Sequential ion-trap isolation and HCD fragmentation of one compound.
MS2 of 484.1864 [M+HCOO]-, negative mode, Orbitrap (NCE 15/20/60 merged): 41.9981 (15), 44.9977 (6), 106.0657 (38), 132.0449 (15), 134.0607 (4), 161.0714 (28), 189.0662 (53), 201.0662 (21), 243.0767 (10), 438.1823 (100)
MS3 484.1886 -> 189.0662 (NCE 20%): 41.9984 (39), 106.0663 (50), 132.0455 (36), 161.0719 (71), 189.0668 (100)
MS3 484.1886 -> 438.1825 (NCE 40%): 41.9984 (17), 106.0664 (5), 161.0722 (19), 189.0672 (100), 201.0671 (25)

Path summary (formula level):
C28H26N3O5- -(C18H17NO3)-> C10H9N2O2-
C28H26N3O5- -(CH2O2)-> C27H24N3O3-
formula	C27H25N3O3
smiles	Cc1cccc(N2C(=O)NC(CCC(=O)N3Cc4ccccc4-c4ccccc4C3)C2=O)c1
